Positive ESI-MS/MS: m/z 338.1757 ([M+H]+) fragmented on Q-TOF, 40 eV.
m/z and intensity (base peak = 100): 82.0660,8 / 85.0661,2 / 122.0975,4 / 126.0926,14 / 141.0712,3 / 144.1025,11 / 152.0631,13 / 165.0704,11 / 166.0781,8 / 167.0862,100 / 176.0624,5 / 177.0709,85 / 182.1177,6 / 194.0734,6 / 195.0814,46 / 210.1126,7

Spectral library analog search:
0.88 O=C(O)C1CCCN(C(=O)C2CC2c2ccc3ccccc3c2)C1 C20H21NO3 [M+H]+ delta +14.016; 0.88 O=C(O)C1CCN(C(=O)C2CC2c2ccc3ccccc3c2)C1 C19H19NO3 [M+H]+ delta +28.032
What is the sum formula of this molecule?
C21H23NO3
Annotated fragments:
195.0814 C14H11O+, 177.0709 C14H9+, 167.0862 C13H11+
Precursor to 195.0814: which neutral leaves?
C7H13NO2
Proposed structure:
CC1CN(C(=O)C2CC2c2ccc3ccccc3c2)CC1CC(=O)O
What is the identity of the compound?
rac-2-[(3R,4R)-4-methyl-1-[2-(naphthalen-2-yl)cyclopropanecarbonyl]pyrrolidin-3-yl]acetic acid
